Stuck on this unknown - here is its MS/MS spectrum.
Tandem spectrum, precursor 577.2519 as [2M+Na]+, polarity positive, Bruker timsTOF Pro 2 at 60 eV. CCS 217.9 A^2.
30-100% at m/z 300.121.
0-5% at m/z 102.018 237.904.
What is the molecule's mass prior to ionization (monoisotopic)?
277.1314
Based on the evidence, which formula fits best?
C15H19NO4
2D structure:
COc1cccc(CCC(=O)N2CCC(C(=O)O)C2)c1
